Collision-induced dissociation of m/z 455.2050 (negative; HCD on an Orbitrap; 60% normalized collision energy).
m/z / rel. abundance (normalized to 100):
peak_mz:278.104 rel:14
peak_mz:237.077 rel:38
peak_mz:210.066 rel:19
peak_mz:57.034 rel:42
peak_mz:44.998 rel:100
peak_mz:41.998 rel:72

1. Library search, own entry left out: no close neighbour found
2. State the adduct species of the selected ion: [M+HCOO]-
3. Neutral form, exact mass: 410.2066
4. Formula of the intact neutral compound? C21H26N6O3
5. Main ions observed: 57.034 C3H5O-; 44.998 CHO2-; 41.998 CNO-
6. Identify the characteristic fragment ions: 41.998 = cyanate
7. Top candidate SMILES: CN(CCNc1ccc2ncc(-c3ccc(C(N)=O)cc3)n2n1)C(=O)OC(C)(C)C
